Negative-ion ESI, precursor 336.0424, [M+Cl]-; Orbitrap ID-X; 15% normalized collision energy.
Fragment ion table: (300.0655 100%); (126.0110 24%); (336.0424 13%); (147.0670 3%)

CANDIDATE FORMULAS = C14H12ClN5O (-0.1 ppm), C13H12N5O2P (+0.5 ppm), C10H17ClFNO6 (+0.5 ppm), C9H17FNO7P (+1.1 ppm), C9H12ClF4N5 (+4.2 ppm); 25 CHNOPSFCl formulas within 5 ppm
FORMULA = C14H12ClN5O
FRAGMENTS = 300.0655 C14H11ClN5O-, 126.0110 C6H5ClN-
NEUTRAL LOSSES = ClH (hydrogen chloride) to 300.0655
SMILES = Cn1nnc2cc(NC(=O)Nc3ccc(Cl)cc3)ccc21
NAME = N-(4-chlorophenyl)-N'-(1-methyl-1H-1,2,3-benzotriazol-5-yl)urea
